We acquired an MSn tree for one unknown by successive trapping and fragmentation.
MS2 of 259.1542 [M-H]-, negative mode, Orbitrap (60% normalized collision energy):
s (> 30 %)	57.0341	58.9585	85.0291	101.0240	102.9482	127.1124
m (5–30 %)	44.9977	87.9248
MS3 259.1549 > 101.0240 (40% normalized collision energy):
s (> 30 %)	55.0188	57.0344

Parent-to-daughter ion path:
C13H23O5- -(C9H18O2)-> C4H5O3-
Formula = C13H24O5
Smiles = CCCCCCCCOC(=O)C(O)CCC(=O)O
